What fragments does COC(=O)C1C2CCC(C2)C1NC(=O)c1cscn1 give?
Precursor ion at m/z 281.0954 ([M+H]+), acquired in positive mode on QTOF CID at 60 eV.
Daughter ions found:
{65.039(256)[C5H5+] 77.039(230)[C6H5+] 83.991(125)[C3H2NS+] 91.054(205)[C7H7+] 93.034(999)[C6H5O+] 93.070(85)[C7H9+] 111.986(340)[C4H2NOS+] 121.065(260)[C8H9O+]}
CCS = 159.5
